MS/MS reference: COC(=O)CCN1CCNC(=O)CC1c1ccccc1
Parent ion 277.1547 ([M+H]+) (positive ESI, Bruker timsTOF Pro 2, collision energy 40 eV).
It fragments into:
| m/z | rel. int. | ion |
|---|---|---|
| 70.030 | 3 | C3H4NO+ |
| 77.040 | 7 | C6H5+ |
| 98.061 | 2 | C5H8NO+ |
| 99.056 | 81 | C4H7N2O+ |
| 103.055 | 69 | C8H7+ |
| 130.066 | 7 | C9H8N+ |
| 130.087 | 4 | C6H12NO2+ |
| 131.050 | 100 | C9H7O+ |
| 174.092 | 45 | C11H12NO+ |
| 260.129 | 2 | C15H18NO3+ |
Ion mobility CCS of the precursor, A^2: 163.0
